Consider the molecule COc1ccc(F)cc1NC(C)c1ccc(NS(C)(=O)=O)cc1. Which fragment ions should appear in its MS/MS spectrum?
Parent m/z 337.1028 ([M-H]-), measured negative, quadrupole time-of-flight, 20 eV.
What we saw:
# major (30-100%)
196.044, 337.104
# moderate (5-30%)
125.028, 140.052
